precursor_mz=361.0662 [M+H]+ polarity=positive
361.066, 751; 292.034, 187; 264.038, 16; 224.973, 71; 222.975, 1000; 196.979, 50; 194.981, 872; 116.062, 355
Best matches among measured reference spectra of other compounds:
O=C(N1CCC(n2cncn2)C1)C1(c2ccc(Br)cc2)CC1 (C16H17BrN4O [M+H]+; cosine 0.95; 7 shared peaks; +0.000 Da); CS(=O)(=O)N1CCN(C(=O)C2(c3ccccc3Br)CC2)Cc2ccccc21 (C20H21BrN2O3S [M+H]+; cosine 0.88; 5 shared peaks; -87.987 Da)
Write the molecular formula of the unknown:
C16H17BrN4O
Composition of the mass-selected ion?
C16H18BrN4O+
Which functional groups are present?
amide; benzene ring; pyrrolidine; aryl bromide
SMILES:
O=C(N1CCC(n2cncn2)C1)C1(c2ccccc2Br)CC1
Which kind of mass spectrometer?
Bruker timsTOF Pro 2
Collision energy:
20 eV
Collision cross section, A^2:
171.5
